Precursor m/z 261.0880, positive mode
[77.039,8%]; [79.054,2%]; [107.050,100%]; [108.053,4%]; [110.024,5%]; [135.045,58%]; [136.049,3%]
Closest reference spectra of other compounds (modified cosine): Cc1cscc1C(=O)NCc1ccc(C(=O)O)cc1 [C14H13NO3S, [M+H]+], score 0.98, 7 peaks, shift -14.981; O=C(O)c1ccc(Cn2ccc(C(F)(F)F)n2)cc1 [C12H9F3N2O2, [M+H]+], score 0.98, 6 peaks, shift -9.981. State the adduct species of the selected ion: [M+H]+. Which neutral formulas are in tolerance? C13H12N2O4 (+3.9 ppm), C7H14F2N2O6 (-4.9 ppm), C7H13N6O3P (+7.9 ppm); 28 CHNOPSFCl formulas within 10 ppm. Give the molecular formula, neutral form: C13H12N2O4. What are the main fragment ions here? 135.045 C8H7O2+, 110.024 C5H4NO2+, 107.050 C7H7O+, 77.039 C6H5+. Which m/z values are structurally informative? 77.039 = phenyl. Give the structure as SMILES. O=C(NCc1ccc(C(=O)O)cc1)c1ncoc1C. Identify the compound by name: 4-{[(5-methyl-1,3-oxazol-4-yl)formamido]methyl}benzoic acid. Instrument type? Bruker timsTOF Pro 2. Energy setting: 40 eV. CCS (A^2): 159.5.
